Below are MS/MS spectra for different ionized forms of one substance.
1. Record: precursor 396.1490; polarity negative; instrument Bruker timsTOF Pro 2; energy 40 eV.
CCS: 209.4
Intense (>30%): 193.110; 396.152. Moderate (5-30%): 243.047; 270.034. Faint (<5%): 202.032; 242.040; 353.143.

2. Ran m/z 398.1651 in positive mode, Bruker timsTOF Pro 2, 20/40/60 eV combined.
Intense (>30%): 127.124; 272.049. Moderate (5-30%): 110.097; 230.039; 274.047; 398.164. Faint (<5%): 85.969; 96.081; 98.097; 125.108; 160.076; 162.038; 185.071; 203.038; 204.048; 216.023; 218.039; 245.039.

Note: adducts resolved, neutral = 397.1563 from 396.1490 as [M-H]-, 397.1578 from 398.1651 as [M+H]+.
formula	C20H23N5O2S
fragments	from the [M-H]- precursor, 270.034 C13H8N3O2S-
smiles	O=C1CCc2cc(-c3csc(NC(=O)N4CCC5CNCC5C4)n3)ccc2N1
